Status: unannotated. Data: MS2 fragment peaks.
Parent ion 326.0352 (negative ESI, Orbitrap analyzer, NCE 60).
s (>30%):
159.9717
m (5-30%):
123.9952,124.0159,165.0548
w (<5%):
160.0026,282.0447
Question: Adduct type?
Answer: [M-H]-
Question: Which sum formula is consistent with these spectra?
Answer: C15H15Cl2NO3
Question: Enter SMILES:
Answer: O=C(O)C1C2CCC(C2)C1C(=O)Nc1ccc(Cl)c(Cl)c1
